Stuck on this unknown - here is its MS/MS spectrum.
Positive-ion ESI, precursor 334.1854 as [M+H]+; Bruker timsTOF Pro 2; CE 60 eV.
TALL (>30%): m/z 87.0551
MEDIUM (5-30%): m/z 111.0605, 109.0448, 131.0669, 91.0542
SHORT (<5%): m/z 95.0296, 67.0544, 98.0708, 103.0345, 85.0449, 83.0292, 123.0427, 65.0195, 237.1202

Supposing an [M+H]+ ion, M works out to 334.1854 - 1.0073 = 333.1781 Da.
24 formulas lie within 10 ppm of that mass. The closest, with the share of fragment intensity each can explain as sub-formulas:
C14H22F3N5O +1.4 ppm, 99%
C17H21F2N5 +4.9 ppm, 99%
C14H25F2N5S -5.3 ppm, 99%
C11H23N7O5 +6.2 ppm, 67%
C13H24FN5O4 -9.3 ppm, 92%
No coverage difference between C14H22F3N5O and C17H21F2N5 was observed; formula = C14H22F3N5O (+1.4 ppm, RDBE 5).
Fragment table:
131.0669 C7H9F2+, loss of C7H14FN5O
111.0605 C7H8F+, loss of C7H15F2N5O
109.0448 C7H6F+, loss of C7H17F2N5O
87.0551 C3H7N2O+, loss of C11H16F3N3
67.0544 C5H7+, loss of C9H16F3N5O
Likely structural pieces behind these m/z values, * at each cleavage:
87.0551 *CCNC(=O)N*
Best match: CCc1nncn1CCNC(=O)NC1CCCC(C(F)(F)F)C1 [C14H22F3N5O]
